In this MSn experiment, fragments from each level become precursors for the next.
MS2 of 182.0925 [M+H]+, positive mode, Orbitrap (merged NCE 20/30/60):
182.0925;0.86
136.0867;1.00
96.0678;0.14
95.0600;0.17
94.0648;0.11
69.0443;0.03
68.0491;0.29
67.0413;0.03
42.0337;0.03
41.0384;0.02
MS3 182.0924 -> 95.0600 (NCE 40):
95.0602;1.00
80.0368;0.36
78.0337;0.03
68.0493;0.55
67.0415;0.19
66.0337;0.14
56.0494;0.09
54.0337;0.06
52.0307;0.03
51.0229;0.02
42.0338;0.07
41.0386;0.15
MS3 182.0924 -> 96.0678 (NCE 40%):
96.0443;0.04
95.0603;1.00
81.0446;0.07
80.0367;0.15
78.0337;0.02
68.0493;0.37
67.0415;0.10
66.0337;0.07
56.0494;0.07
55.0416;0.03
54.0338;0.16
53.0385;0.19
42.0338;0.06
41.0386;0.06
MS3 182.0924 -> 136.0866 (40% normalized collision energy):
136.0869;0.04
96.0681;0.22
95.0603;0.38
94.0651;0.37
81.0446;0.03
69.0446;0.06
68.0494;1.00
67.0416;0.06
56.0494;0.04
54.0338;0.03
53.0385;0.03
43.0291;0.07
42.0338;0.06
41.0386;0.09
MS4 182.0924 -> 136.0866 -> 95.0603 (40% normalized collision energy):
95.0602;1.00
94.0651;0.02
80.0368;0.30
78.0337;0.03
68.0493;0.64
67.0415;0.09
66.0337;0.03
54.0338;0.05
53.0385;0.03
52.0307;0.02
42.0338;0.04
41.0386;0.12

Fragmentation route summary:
C8H12N3O2+ -(CH2O2)-> C7H10N3+ -(C2H3N)-> C5H7N2+
1. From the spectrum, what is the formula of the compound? C8H11N3O2
2. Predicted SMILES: Cn1nc(C2CC2)nc1CC(=O)O
3. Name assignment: 2-(3-cyclopropyl-1-methyl-1H-1,2,4-triazol-5-yl)acetic acid
